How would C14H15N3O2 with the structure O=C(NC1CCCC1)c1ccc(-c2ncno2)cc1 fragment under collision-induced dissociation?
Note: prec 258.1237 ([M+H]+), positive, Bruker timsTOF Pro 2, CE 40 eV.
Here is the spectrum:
**Strong (over 30%)** 103.0185; 120.0448; 148.0400
**Medium (5 to 30%)** 75.0239; 92.0499; 105.0344; 121.0529; 160.1132; 216.1029
**Weak (up to 5%)** 74.0162; 77.0397; 91.0551; 117.0703; 121.0290; 128.0628
